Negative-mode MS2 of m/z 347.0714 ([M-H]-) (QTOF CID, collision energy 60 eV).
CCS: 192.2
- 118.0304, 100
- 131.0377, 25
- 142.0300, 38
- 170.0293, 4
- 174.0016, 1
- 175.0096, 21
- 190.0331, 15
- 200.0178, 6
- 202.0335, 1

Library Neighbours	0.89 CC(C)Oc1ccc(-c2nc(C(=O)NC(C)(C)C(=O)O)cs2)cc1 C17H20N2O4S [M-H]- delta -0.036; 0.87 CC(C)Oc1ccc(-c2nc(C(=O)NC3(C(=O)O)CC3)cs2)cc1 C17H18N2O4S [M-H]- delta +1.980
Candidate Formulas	C8H18ClFN6O4S (+1.1 ppm), C17H12N6OS (-1.9 ppm), C16H16N2O5S (+2.0 ppm), C18H18Cl2N2O (-2.7 ppm); 113 CHNOPSFCl formulas within 10 ppm
Formula	C16H16N2O5S
Smiles	COc1ccc(-c2nc(C(=O)N3CCOCC3C(=O)O)cs2)cc1
Name	4-[2-(4-methoxyphenyl)-1,3-thiazole-4-carbonyl]morpholine-3-carboxylic acid
